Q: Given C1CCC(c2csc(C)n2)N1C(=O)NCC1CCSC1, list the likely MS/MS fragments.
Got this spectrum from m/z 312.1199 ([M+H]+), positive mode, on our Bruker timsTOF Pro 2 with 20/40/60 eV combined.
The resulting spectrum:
**+++ (above 30% of base peak)** 169.080 152.053
**++ (5-30%)** 195.059 111.027 101.042 312.120 77.039 94.066 118.066 171.076
**+ (below 5%)** 100.022 112.025 154.050 67.055 113.027 140.053
CCS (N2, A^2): 172.5
